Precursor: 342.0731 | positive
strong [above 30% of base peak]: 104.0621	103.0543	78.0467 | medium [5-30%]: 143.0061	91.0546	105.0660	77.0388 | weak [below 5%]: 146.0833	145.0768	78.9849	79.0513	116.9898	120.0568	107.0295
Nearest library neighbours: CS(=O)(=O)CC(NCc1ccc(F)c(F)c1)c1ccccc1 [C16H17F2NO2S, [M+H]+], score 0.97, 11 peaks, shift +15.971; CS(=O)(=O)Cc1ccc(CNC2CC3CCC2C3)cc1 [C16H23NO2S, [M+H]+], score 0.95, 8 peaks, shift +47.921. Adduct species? [M+H]+. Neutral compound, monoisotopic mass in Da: 341.0653. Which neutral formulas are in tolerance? C19H10F3NO2 (-1.6 ppm), C16H17ClFNO2S (+1.7 ppm), C8H18F2NO9P (-8.5 ppm); 97 CHNOPSFCl formulas within 10 ppm. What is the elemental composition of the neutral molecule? C16H17ClFNO2S. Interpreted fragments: 104.0621 C8H8+, 103.0543 C8H7+, 78.0467 C6H6+. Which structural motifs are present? sulfone, secondary amine, benzene ring, aryl fluoride, aryl chloride. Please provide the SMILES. CS(=O)(=O)CC(NCc1cccc(Cl)c1F)c1ccccc1. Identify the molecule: [(3-chloro-2-fluorophenyl)methyl](2-methanesulfonyl-1-phenylethyl)amine. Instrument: Bruker timsTOF Pro 2. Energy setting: 60 eV. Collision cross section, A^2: 173.0.
